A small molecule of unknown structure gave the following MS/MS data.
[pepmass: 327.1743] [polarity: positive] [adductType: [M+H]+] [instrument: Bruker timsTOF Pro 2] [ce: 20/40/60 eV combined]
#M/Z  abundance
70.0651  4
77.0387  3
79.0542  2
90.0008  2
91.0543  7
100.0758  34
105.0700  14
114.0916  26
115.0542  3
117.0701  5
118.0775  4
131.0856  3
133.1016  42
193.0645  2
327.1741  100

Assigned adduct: [M+H]+. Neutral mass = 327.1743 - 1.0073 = 326.1670 Da.
Of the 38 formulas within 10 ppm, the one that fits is C16H26N2O3S (+1.9 ppm, RDBE 5).
Can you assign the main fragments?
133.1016 C10H13+, loss of C6H14N2O3S
117.0701 C9H9+, loss of C7H18N2O3S
114.0916 C6H12NO+, loss of C10H15NO2S
100.0758 C5H10NO+, loss of C11H17NO2S; methylene-morpholinium
70.0651 C4H8N+, loss of C12H19NO3S
Fragment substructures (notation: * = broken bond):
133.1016 *c1c(C)c(C)cc(C)c1C
114.0916 *CCN1CCOCC1
100.0758 *CN1CCOCC1
Note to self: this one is C1COCCN1CCNS(=O)(=O)c1c(C)c(C)cc(C)c1C, C16H26N2O3S.
